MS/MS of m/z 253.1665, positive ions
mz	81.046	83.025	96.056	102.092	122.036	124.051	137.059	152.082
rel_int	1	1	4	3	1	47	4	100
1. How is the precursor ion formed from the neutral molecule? [M+H]+
2. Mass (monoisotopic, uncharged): 252.1586
3. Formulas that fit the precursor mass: C12H20N4O2 (+2.4 ppm), C10H25N2O3P (-4.2 ppm), C7H21ClN8 (+5.8 ppm), C11H24O6 (+7.7 ppm); 6 CHNOPSFCl formulas within 10 ppm
4. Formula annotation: C12H20N4O2
5. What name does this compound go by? N-(3-ethyl-1-methyl-1H-pyrazol-5-yl)-3-(hydroxymethyl)pyrrolidine-1-carboxamide
6. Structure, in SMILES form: CCc1cc(NC(=O)N2CCC(CO)C2)n(C)n1
7. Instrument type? Bruker timsTOF Pro 2
8. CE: 40 eV
9. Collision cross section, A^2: 163.9
